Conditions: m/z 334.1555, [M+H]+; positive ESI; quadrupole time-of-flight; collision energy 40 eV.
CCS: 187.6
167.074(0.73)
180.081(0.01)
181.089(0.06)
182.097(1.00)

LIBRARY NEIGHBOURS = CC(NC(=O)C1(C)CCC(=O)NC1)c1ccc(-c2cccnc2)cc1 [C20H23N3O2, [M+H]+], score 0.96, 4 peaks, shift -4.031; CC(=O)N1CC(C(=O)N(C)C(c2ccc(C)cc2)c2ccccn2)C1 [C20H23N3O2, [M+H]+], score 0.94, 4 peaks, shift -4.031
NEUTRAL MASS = 333.1477
FORMULA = C20H19N3O2
SMILES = c1(C(NC(=O)c2cc(C3CC3)on2)c2ccccn2)cccc(C)c1
